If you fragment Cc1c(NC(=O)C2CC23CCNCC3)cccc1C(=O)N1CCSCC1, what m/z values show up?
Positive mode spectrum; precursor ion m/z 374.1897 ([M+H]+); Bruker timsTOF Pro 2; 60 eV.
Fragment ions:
HIGH (over 30%): m/z 79.0547	81.0700	106.0661	109.0655	134.0607
MID (5 to 30%): m/z 77.0390	91.0547	93.0707	94.0658	104.0502	108.0811	110.0973	118.0654	120.0809	132.0447	146.0603	157.0887	160.0403	172.1134	189.0677
CCS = 188.0
